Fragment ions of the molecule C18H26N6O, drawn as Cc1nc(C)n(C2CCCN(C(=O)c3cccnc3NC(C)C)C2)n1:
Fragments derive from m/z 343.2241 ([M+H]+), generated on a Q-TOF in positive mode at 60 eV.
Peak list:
s, above 30% of base peak: m/z 145.077 [C9H9N2+]
m, 5-30%: m/z 123.056 [C6H7N2O+]	121.040 [C6H5N2O+]	104.050 [C7H6N+]	93.045 [C5H5N2+]
w, below 5%: m/z 163.088 [C9H11N2O+]	144.069 [C9H8N2+]	118.066 [C8H8N+]	103.030 [C6H3N2+]	84.081 [C5H10N+]	78.034 [C5H4N+]
